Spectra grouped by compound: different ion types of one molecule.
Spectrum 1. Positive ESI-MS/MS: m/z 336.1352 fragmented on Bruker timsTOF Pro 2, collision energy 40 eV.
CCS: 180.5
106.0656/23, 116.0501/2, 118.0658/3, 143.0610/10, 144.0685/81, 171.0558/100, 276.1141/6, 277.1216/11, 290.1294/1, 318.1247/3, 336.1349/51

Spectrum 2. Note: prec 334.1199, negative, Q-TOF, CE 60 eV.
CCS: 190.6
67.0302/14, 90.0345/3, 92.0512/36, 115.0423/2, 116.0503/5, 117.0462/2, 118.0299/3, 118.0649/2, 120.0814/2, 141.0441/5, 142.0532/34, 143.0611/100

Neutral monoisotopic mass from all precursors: 335.1279 from 336.1352 as [M+H]+, 335.1272 from 334.1199 as [M-H]-.
FORMULA	C19H17N3O3
FRAGMENTS	from the [M-H]- precursor, 143.0611 C9H7N2-; 142.0532 C9H6N2-; 116.0503 C8H6N-; 92.0512 C6H6N-; 67.0302 C3H3N2-
SMILES	O=C(O)CCc1ccc(NC(=O)c2ccc(-n3ccnc3)cc2)cc1
